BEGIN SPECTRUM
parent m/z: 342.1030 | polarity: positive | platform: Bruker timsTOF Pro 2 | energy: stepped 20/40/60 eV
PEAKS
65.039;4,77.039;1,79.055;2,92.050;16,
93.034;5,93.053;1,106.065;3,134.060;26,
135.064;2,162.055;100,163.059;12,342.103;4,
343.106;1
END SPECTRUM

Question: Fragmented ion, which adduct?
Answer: [M+H]+
Question: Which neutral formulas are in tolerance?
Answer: C14H20N3O3PS (-1.7 ppm), C8H19F3N3O6P (-1.9 ppm), C16H15N5O2S (+3.2 ppm), C9H18F3NO9 (+6.9 ppm), C15H20Cl2F3N (+9.5 ppm); 79 CHNOPSFCl formulas within 10 ppm
Question: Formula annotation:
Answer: C16H15N5O2S
Question: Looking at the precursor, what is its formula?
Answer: C16H16N5O2S+
Question: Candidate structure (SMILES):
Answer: CC(=O)Nc1cccc(C(=O)Nc2nnc(-c3sccc3C)[nH]2)c1
